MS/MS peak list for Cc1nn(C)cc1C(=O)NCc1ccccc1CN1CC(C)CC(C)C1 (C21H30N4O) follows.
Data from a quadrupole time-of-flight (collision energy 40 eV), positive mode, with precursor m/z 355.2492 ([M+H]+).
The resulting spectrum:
(216.1746, 4%) [C15H22N+]
(199.1232, 3%) [C13H15N2+]
(123.0555, 100%) [C6H7N2O+]
(105.0702, 5%) [C8H9+]
